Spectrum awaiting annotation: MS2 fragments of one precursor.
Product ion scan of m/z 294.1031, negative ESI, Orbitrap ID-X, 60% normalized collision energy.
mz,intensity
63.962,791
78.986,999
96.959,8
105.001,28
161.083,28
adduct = [M-H]-
formula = C12H17N5O2S
smiles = n12ncnc1nc(CCC)cc2N1CC(S(C)(=O)=O)C1
name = 3-methanesulfonyl-1-{5-propyl-[1,2,4]triazolo[1,5-a]pyrimidin-7-yl}azetidine
